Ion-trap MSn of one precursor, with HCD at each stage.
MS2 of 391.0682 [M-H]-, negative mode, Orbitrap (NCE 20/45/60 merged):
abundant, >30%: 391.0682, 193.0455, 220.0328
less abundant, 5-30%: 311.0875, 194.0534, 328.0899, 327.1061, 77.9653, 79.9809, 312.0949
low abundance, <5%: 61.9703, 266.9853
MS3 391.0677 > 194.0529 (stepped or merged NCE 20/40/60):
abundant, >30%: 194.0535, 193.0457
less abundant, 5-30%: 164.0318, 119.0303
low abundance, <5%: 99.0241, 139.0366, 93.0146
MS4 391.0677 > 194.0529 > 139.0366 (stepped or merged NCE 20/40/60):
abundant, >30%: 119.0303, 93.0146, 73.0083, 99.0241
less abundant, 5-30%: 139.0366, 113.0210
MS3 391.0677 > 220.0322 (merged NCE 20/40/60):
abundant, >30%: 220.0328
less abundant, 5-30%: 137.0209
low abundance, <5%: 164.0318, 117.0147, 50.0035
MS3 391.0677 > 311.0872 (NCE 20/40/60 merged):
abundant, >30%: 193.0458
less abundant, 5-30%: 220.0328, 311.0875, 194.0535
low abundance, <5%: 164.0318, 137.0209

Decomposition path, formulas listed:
C17H13F2N4O3S- -(C8H7NO3S)-> C9H6F2N3- -(CHN3)-> C8H5F2-
C17H13F2N4O3S- -(C7H9NO2S)-> C10H4F2N3O-
C17H13F2N4O3S- -(H2NO2S)-> C17H11F2N3O-
- Proposed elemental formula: C17H14F2N4O3S
- Connectivity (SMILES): NS(=O)(=O)Cc1ccc(C(=O)Nc2cc(-c3cc(F)cc(F)c3)[nH]n2)cc1
